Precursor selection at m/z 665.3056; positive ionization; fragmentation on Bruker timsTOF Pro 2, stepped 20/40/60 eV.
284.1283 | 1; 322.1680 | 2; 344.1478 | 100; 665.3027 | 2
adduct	[2M+Na]+
formula	C17H23NO5
groups	carboxylic acid; amide; methoxy; benzene ring; piperidine
smiles	C(=O)(C(OC)c1ccccc1)N1CCC(COC)(C(=O)O)CC1
